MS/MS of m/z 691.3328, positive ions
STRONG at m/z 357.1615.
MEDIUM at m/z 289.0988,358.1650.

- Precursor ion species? [2M+Na]+
- Based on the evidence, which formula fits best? C18H26N2O2S
- MS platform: Bruker timsTOF Pro 2
- Collision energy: 60 eV
- Collision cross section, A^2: 262.6
